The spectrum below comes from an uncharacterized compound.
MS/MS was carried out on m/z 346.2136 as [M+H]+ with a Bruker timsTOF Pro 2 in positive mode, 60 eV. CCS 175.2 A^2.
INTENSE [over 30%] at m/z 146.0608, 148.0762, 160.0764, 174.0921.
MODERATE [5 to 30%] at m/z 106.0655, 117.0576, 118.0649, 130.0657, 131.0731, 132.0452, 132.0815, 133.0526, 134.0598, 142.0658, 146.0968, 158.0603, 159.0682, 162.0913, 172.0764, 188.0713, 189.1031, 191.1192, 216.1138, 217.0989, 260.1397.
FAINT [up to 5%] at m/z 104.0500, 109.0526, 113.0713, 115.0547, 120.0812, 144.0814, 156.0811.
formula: C19H27N3O3
smiles: n12c(cccc1=O)C1CC(CN(C(=O)NCCOC3CCCC3)C1)C2
